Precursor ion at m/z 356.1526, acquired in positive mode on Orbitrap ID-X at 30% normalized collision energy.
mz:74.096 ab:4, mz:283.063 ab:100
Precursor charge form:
[M+H]+
Neutral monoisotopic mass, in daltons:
355.1451
Formula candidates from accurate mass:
C20H22ClN3O (+0.5 ppm), C9H20F2N9O2P (+2.1 ppm), C18H27ClNO2P (-4.1 ppm); 30 CHNOPSFCl formulas within 5 ppm
So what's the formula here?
C20H22ClN3O
Q: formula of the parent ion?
C20H23ClN3O+
What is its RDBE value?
11
What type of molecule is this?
Aminoquinolines and derivatives
Please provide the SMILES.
CCN(CC)Cc1cc(Nc2ccnc3cc(Cl)ccc23)ccc1O
Identity:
amodiaquine
